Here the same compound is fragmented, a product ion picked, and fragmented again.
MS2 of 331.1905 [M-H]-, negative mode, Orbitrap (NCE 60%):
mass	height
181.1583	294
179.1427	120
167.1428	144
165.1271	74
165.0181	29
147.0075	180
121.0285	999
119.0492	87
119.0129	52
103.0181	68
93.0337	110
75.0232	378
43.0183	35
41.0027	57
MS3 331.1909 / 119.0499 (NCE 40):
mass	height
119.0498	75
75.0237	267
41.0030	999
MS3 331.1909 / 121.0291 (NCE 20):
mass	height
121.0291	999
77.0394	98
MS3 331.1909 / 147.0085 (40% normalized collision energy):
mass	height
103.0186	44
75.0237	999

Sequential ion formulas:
C20H27O4-, minus C12H20O3 gives C8H7O-
C20H27O4-, minus C13H22O2 gives C7H5O2-
C20H27O4-, minus C12H24O gives C8H3O3-
1. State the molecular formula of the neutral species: C20H28O4
2. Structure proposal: CCCCC1CCC(C(C)OC(=O)c2ccccc2C(=O)O)CC1
